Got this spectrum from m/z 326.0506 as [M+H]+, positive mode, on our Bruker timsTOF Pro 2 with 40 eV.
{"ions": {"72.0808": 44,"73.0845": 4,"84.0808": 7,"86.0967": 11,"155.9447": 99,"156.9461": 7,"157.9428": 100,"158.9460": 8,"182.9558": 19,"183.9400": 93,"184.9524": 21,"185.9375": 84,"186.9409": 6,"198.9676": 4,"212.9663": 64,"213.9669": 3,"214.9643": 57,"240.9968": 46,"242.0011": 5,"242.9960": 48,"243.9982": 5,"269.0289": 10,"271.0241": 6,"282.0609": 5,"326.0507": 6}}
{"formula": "C13H16BrN3O2", "precursor_ion": "C13H17BrN3O2+", "fragments": "212.9663 C7H6BrN2O+; 183.9400 C6H3BrNO+; 155.9447 C5H3BrN+", "smiles": "C1CCN(C(=O)c2ncccc2Br)CC(=O)N1CC"}
